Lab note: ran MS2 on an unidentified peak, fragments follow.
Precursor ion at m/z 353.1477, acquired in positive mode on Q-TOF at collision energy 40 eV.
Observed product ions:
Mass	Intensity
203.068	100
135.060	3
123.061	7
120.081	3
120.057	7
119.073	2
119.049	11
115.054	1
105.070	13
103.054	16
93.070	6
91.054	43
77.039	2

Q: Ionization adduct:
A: [M+H]+
Q: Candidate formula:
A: C18H19F3N2O2
Q: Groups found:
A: urea; benzene ring; trifluoromethyl
Q: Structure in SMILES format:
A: O(Cc1ccc(CNC(=O)NCc2ccccc2)cc1)CC(F)(F)F
